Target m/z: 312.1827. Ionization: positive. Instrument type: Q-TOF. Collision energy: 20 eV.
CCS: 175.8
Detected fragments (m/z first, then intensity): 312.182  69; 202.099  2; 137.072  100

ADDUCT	[M+H]+
NEUTRAL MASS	311.1746
PRECURSOR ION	C17H22N5O+
FRAGMENTS	137.072 C7H9N2O+
FORMULA	C17H21N5O
RDBE	10
GROUPS	amide; benzene ring; imidazole; pyrazole
SMILES	CCn1c(NC(=O)c2c(C)nn(C)c2C)nc2cc(C)ccc21
